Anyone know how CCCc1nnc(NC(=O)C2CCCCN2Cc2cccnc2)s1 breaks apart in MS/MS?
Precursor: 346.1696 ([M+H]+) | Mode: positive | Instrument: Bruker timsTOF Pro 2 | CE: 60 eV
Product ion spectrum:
MZ	Height	annotation
65.039	5	C5H5+
92.050	100	C6H6N+
175.124	12	C11H15N2+
Ion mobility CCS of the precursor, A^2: 187.1
